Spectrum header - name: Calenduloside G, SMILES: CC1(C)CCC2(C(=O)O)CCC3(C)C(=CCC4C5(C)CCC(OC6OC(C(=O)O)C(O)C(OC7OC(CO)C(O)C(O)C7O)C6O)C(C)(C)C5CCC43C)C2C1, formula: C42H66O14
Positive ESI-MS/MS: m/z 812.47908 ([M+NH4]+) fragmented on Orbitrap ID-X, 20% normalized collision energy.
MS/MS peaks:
- dominant: 163.06029 [C6H11O5+] 191.17969 [C14H23+] 439.35757 [C30H47O2+]
- intermediate: 127.03921 [C6H7O3+] 141.01848 [C6H5O4+] 145.04967 [C6H9O4+] 159.02885 [C6H7O5+] 203.17981 [C15H23+] 205.19563 [C15H25+] 247.16972 [C16H23O2+] 321.08200 [C12H17O10+] 339.09247 [C12H19O11+]
